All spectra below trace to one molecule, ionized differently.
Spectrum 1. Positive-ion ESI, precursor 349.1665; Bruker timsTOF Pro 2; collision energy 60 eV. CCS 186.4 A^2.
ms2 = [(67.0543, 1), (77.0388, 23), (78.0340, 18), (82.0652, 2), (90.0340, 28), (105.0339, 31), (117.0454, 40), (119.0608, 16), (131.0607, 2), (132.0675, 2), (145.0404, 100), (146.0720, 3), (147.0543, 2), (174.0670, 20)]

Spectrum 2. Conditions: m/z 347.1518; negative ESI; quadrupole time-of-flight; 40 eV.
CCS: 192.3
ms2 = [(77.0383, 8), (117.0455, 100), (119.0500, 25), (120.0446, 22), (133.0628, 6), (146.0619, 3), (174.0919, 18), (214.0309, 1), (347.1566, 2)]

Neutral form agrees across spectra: 348.1592 from 349.1665 as [M+H]+; 348.1591 from 347.1518 as [M-H]-.
Q: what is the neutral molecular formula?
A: C20H20N4O2
Q: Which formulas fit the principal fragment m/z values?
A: from the [M+H]+ precursor, 145.0404 C8H5N2O+, 117.0454 C7H5N2+, 105.0339 C7H5O+, 90.0340 C6H4N+, 77.0388 C6H5+
Q: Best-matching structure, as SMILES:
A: O=C(NC1CCN(C(=O)c2cnc3ccccn23)CC1)c1ccccc1
